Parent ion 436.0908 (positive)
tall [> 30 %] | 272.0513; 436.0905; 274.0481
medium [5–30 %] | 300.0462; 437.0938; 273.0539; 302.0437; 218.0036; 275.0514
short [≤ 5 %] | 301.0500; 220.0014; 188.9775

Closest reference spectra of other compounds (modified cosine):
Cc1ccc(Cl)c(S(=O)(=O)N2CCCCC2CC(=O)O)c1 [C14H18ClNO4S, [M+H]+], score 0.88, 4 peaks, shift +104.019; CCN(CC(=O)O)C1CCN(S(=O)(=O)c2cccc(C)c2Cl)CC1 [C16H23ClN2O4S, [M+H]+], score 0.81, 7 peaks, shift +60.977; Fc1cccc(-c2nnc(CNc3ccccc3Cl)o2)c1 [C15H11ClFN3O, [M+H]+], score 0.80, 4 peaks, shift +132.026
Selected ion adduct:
[M+H]+
Elemental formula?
C20H19ClFN3O3S
What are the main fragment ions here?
218.0036 C8H9ClNO2S+
Loss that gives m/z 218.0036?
C12H11FN2O
Structure, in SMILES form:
Cc1ccc(S(=O)(=O)N2CCCC(c3nc(-c4ccc(F)cc4)no3)C2)c(Cl)c1
Instrument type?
Bruker timsTOF Pro 2
CE:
20 eV
Collision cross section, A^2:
194.8
